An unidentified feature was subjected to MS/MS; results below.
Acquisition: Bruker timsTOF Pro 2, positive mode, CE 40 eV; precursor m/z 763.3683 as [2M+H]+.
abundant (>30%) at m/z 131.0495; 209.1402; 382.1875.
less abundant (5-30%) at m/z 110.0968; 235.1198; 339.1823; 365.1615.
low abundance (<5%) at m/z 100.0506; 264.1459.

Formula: C20H23N5O3
Smiles: Cn1c(C2C(C3CC3)CCN2C(=O)NCc2cc3ccccc3o2)n[nH]c1=O
